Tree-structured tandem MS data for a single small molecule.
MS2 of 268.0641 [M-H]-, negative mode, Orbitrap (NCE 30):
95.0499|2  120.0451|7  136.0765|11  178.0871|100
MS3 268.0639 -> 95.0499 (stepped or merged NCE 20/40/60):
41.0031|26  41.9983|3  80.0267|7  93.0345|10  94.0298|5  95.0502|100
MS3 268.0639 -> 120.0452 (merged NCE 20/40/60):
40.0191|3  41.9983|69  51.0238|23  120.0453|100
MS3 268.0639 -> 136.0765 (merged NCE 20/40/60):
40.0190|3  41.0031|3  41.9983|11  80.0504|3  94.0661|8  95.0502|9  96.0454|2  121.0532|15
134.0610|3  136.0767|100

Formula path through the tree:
C12H14NO4S- -(C6H7NO3S)-> C6H7O-
C12H14NO4S- -(C5H8O3S)-> C7H6NO-
C12H14NO4S- -(C4H4O3S)-> C8H10NO-
1. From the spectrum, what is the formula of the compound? C12H15NO4S
2. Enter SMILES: Cc1cc(C(=O)NC2(C(=O)O)CCSC2)c(C)o1
